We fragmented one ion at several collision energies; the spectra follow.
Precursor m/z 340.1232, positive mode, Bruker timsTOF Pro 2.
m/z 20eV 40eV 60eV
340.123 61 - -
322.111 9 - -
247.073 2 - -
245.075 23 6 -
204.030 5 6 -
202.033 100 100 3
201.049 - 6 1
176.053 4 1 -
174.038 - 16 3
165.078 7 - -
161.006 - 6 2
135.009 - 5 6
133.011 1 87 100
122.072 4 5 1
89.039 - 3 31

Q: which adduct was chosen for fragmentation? [M+H]+
Formula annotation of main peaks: 245.075 C13H13N2OS+; 202.033 C11H8NOS+; 174.038 C10H8NS+
Candidate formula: C17H17N5OS
Which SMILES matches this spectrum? Cc1nc(-c2ccccc2)c(C(=O)NCCNc2ncccn2)s1
